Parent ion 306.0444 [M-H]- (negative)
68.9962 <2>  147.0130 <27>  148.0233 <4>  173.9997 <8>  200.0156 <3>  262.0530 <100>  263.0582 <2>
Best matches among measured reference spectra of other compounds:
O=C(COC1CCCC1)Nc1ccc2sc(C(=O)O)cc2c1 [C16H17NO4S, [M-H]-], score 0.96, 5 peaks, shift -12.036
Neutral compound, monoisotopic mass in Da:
307.0514
Formula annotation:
C14H13NO5S
Structure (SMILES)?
O=C(O)c1cc2cc(NC(=O)C3COCCO3)ccc2s1
Instrument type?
Bruker timsTOF Pro 2
Energy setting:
40 eV
Collision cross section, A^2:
193.0
